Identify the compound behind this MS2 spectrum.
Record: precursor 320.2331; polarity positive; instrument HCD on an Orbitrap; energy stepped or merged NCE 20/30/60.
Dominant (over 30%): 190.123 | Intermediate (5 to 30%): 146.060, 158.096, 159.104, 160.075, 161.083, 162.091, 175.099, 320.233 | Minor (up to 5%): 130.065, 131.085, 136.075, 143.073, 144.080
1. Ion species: [M+H]+
2. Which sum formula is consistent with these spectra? C18H29N3O2
3. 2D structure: COc1c(N)ccc2c1CCCC(N1CCN(CCO)CC1)C2
